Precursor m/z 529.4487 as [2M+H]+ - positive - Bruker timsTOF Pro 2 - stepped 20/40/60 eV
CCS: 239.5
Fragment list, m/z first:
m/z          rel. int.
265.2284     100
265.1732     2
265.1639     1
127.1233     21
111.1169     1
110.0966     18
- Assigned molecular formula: C16H28N2O
- Fragmentation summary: 265.2284 C16H29N2O+; 127.1233 C7H15N2+; 110.0966 C7H12N+
- What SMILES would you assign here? O=C(CC1CCCCCC1)N1CCC2(CCCN2)C1
- What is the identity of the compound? 2-cycloheptyl-1-{1,7-diazaspiro[4.4]nonan-7-yl}ethan-1-one
